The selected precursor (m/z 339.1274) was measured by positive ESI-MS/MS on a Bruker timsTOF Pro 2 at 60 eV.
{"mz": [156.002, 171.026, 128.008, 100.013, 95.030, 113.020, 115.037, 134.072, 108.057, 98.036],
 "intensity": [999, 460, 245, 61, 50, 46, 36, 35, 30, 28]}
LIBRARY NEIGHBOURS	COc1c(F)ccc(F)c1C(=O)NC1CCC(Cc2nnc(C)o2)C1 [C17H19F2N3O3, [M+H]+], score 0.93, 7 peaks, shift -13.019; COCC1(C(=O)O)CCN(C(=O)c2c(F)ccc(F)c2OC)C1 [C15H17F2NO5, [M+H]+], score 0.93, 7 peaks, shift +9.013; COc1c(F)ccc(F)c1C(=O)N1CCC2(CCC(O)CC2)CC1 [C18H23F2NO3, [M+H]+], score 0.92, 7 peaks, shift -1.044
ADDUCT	[M+H]+
NEUTRAL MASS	338.1190
FORMULA	C15H16F2N4O3
FRAGMENTS	171.026 C8H5F2O2+; 115.037 C6H5F2+; 113.020 C6H3F2+
SMILES	n1cnc(C2CCC(CNC(=O)c3c(F)ccc(F)c3OC)O2)[nH]1
NAME	3,6-difluoro-2-methoxy-N-{[(2R,5S)-5-(1H-1,2,4-triazol-5-yl)oxolan-2-yl]methyl}benzamide
